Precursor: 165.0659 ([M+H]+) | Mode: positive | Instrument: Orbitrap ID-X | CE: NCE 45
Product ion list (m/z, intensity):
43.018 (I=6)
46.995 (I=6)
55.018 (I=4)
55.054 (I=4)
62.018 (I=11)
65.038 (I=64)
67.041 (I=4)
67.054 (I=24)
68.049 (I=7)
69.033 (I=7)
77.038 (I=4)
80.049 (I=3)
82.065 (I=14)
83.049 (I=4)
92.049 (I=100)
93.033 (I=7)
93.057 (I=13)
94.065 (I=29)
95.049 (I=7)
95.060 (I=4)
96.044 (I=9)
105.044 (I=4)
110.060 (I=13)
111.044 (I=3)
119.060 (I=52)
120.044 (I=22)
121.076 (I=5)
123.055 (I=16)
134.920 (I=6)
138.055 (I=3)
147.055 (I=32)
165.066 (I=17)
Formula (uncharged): C8H8N2O2. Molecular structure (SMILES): O=C(O)c1cncnc1C1CC1.
